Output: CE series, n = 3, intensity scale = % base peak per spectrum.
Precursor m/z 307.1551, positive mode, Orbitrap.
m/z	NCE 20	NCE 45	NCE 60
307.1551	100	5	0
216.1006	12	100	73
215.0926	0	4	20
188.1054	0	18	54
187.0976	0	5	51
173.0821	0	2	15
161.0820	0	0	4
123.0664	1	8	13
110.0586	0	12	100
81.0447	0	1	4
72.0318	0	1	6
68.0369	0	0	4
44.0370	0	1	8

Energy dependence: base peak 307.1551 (C18H19N4O+) at low CE -> 110.0586 (C4H6N4+) at high CE.
ADDUCT	[M+H]+
FRAGMENTS	216.1006 C11H12N4O+, 215.0926 C11H11N4O+, 188.1054 C10H12N4+, 187.0976 C10H11N4+, 123.0664 C5H7N4+, 110.0586 C4H6N4+
FORMULA	C18H18N4O
SMILES	c1(Cc2cnc(N)nc2N)ccc(OCc2ccccc2)cc1
NAME	5-[(4-Benzyloxy)benzyl]-2,4-diaminopyrimidine
